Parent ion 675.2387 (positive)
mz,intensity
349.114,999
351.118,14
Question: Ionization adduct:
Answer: [2M+Na]+
Question: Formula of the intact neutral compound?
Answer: C16H17F3N2O2
Question: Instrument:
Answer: Bruker timsTOF Pro 2
Question: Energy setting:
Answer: 40 eV
Question: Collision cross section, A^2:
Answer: 253.3
